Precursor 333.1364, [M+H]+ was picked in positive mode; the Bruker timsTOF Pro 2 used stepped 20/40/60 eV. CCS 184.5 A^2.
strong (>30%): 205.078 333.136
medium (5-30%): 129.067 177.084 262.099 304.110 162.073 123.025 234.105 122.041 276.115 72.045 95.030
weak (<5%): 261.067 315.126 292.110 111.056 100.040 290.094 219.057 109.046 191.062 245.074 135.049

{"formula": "C16H17FN4O3", "smiles": "CC1(c2nnc(-c3cccc(F)c3)o2)CN(C(=O)C2(O)CNC2)C1"}
